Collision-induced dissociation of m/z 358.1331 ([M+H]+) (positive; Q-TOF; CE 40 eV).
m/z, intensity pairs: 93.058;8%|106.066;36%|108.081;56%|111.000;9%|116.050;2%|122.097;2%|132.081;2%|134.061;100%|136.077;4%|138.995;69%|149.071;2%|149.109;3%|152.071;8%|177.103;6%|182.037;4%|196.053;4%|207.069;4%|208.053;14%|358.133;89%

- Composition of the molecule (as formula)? C19H20ClN3O2
- What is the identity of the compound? 1-(3-chlorobenzoyl)-4-(3-ethylpyridine-4-carbonyl)piperazine
- Deduced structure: c1ccc(Cl)cc1C(=O)N1CCN(C(=O)c2ccncc2CC)CC1
